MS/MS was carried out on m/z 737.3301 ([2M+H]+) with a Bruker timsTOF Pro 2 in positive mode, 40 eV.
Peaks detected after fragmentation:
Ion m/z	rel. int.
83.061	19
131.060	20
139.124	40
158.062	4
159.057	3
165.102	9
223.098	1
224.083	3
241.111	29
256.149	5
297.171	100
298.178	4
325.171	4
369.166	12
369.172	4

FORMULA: C18H20N6O3
FRAGMENTS: 369.166 C18H21N6O3+; 165.102 C9H13N2O+; 139.124 C8H15N2+; 131.060 C8H7N2+; 83.061 C4H7N2+
RDBE: 12
GROUPS: carboxylic acid, amide, benzene ring, pyrazole
SMILES: Cn1nc(C(C)(C)C)cc1C(=O)Nc1cccc(-n2cc(C(=O)O)nn2)c1
